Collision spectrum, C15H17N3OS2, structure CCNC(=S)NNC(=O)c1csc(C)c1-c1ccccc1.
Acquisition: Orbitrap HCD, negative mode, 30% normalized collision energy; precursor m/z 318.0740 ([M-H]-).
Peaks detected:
231.0599 | 100 C12H11N2OS-
101.0175 | 11 C3H5N2S-
57.9752 | 7 CNS-
57.0089 | 7 CHN2O-
284.0869 | 5
71.9783 | 4 CN2S-
69.0453 | 4
273.0170 | 3 C13H9N2OS2-
318.0745 | 3 C15H16N3OS2-
213.0491 | 3 C12H9N2S-
